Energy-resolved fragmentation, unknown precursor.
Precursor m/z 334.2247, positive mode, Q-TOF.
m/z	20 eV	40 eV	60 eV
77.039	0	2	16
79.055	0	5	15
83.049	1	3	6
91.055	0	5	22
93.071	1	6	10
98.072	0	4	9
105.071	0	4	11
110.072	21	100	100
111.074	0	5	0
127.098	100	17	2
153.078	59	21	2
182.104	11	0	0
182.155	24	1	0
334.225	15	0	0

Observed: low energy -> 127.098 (C5H11N4+) base peak; high energy -> 110.072 (C5H8N3+) base peak.
Question: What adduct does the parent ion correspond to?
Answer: [M+H]+
Question: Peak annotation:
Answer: 182.155 C11H20NO+; 182.104 C7H12N5O+; 153.078 C6H9N4O+; 127.098 C5H11N4+; 110.072 C5H8N3+; 105.071 C8H9+; 91.055 C7H7+; 79.055 C6H7+
Question: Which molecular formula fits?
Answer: C17H27N5O2
Question: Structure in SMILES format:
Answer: CCc1nc(CNC(=O)N2CC3(CCC3)C2C2CCOCC2)n[nH]1
